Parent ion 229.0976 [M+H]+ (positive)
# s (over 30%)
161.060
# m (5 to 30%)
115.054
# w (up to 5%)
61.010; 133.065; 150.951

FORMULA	C13H12N2O2
FRAGMENTS	161.060 C10H9O2+, 115.054 C9H7+
NAME	ozagrel
SMILES	O=C(O)C=Cc1ccc(Cn2ccnc2)cc1
INSTRUMENT	Orbitrap ID-X
COLLISION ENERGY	NCE 30
